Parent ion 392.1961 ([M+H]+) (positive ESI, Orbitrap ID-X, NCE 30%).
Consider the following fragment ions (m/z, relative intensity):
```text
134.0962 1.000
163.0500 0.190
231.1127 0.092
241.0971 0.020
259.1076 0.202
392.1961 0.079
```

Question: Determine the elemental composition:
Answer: C23H25N3O3
Question: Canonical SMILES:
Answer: O=C(CCCCCn1c(=O)[nH]c2ccccc2c1=O)N1CCc2ccccc2C1
